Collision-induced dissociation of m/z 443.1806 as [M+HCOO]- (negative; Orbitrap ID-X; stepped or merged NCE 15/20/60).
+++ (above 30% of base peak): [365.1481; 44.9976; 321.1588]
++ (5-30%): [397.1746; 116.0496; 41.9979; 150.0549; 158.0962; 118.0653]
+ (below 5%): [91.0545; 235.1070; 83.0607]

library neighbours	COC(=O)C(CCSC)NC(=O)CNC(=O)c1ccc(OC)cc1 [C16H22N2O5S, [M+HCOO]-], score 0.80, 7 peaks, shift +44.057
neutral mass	398.1842
formula	C22H26N2O5
precursor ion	C23H27N2O7-
diagnostic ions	41.9979 = cyanate
smiles	COC(=O)C(Cc1ccccc1)NC(=O)CCCNC(=O)c1cccc(OC)c1
